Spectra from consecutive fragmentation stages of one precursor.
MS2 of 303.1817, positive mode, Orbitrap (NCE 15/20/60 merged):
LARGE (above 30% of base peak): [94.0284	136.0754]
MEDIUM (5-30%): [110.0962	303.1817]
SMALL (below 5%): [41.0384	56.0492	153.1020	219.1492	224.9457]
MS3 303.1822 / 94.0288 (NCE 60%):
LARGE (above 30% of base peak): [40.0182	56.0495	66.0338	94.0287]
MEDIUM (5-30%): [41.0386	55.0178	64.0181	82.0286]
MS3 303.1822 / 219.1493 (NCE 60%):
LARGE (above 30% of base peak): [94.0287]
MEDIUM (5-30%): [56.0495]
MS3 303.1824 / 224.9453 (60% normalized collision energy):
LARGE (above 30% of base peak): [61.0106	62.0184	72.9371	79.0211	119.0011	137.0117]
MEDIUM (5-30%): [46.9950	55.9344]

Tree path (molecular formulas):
C16H23N4O2+, minus C11H19N3O gives C5H4NO+
C16H23N4O2+, minus C3H4N2O gives C13H19N2O+
adduct	[M+H]+
formula	C16H22N4O2
smiles	n1c(C2(NC(=O)c3cccn3C(C)C)CCCC2)noc1C
